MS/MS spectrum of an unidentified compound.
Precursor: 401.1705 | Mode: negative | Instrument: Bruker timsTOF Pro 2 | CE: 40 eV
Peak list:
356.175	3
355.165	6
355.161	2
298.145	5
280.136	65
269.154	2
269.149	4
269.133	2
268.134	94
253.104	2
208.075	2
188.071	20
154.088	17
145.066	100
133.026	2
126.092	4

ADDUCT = [M+HCOO]-
FORMULA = C20H24N2O4
GROUPS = amide; benzene ring; pyrrolidine; furan
SMILES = CCc1oc2ccccc2c1C(=O)N1CC2COCCC2(C(=O)NC)C1
NAME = (3aR,7aR)-2-(2-ethyl-1-benzofuran-3-carbonyl)-N-methyl-octahydropyrano[3,4-c]pyrrole-7a-carboxamide
